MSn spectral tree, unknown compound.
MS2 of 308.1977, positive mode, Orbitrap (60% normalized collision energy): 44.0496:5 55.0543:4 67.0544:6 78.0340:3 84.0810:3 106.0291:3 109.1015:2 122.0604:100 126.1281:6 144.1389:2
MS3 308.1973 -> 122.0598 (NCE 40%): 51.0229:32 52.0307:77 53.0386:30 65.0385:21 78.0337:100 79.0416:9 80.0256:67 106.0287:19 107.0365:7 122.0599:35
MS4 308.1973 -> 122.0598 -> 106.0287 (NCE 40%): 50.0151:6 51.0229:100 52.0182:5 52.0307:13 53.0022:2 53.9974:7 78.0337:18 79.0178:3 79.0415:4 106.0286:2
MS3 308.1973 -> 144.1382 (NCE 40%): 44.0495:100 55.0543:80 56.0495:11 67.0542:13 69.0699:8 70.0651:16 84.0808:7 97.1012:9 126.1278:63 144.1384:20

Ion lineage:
C16H26N3O3+ -(C9H18N2O2)-> C7H8NO+ -(CH4)-> C6H4NO+
C16H26N3O3+ -(C8H8N2O2)-> C8H18NO+
Adduct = [M+H]+
Formula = C16H25N3O3
Smiles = COc1ccc(CNC(=O)N2CCC(O)CC(C)(C)C2)nc1
